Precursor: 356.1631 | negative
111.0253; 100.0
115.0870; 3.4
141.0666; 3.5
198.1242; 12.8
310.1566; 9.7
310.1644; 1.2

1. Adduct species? [M+HCOO]-
2. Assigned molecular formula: C15H22FN3O3
3. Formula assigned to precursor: C16H23FN3O5-
4. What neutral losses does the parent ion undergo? CH2O2 (formic acid from the adduct) to 310.1566
5. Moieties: amide, urea, benzene ring, aryl fluoride
6. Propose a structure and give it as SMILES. CCNC(=O)C(C)NC(=O)NC(C)COc1ccc(F)cc1
7. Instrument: Bruker timsTOF Pro 2
8. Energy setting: 20 eV
9. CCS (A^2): 187.3
